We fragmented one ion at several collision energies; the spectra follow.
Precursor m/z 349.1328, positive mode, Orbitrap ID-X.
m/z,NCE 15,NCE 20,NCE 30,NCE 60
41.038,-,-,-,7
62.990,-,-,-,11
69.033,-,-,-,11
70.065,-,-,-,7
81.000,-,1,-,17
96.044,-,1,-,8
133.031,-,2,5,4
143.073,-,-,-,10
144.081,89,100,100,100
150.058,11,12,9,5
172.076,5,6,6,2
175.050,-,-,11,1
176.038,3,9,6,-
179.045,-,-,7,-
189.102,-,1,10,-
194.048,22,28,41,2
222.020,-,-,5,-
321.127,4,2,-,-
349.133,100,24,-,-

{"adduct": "[M+H]+", "fragments": "150.058 C5H12NO2S+, 81.000 CH5O2S+, 69.033 C4H5O+, 62.990 CH3OS+", "formula": "C16H20N4O3S", "smiles": "Cc1c(CC(=O)N2CCC(S(C)(=O)=O)C2)nnn1-c1ccccc1"}
